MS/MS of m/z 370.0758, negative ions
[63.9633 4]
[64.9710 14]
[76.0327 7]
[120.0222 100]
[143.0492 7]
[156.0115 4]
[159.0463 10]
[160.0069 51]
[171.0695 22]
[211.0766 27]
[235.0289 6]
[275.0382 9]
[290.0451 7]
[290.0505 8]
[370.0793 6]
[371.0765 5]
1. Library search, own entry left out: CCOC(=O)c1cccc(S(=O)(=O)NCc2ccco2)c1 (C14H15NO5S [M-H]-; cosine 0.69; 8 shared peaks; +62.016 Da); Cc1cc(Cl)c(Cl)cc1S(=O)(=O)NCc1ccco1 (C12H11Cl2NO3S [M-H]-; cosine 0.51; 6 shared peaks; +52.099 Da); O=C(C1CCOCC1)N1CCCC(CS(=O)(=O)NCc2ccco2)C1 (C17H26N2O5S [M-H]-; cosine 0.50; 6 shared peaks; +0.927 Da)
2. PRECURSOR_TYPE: [M-H]-
3. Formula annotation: C19H17NO5S
4. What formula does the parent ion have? C19H16NO5S-
5. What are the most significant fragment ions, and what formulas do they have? 290.0505 C14H12NO4S-; 275.0382 C14H11O4S-; 211.0766 C14H11O2-; 160.0069 C5H6NO3S-; 120.0222 C7H4O2-; 76.0327 C6H4-; 64.9710 HO2S-; 63.9633 O2S-
6. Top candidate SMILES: O=C(OCc1ccccc1)c1cccc(S(=O)(=O)NCc2ccco2)c1
7. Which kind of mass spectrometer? Bruker timsTOF Pro 2
8. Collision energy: 40 eV
9. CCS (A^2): 190.6
